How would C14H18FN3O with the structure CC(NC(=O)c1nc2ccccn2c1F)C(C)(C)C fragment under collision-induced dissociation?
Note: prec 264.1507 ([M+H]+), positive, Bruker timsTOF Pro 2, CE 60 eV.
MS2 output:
MZ = np.array([163.0309, 135.0359, 108.0247, 90.0340, 84.0243, 83.0292, 78.0341])
RelativeIntensity = np.array([27, 100, 35, 16, 6, 25, 13])
label = ["C8H4FN2O+", "C7H4FN2+", "", "", "", "", ""]
CCS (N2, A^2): 162.9
